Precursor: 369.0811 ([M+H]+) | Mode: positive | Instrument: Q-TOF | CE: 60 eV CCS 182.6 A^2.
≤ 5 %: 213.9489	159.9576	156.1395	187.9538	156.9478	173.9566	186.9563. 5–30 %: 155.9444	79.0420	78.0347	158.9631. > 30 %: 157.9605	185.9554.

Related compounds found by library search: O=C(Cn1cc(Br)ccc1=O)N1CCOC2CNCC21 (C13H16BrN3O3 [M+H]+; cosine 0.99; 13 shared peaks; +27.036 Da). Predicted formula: C16H21BrN2O3. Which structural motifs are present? amide; pyridine; pyrrolidine; aryl bromide. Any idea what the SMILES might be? CCOC1CC2(CCN(C(=O)Cn3cc(Br)ccc3=O)C2)C1. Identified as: 5-bromo-1-(2-{2-ethoxy-6-azaspiro[3.4]octan-6-yl}-2-oxoethyl)-1,2-dihydropyridin-2-one.
